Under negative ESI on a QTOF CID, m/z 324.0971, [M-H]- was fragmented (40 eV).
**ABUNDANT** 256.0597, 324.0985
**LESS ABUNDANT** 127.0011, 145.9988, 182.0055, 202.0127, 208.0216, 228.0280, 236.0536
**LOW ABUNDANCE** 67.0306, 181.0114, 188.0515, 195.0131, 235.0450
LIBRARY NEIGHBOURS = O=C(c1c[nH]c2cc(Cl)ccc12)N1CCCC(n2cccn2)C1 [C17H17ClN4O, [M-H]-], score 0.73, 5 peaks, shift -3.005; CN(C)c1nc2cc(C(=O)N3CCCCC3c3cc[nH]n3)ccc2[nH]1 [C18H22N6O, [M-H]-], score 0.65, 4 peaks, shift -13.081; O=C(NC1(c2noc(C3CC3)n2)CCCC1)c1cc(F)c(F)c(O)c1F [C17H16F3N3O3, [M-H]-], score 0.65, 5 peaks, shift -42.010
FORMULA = C15H14F3N3O2
SMILES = c1c(F)c(F)c(O)c(F)c1C(=O)N1CCCC(n2cccn2)C1
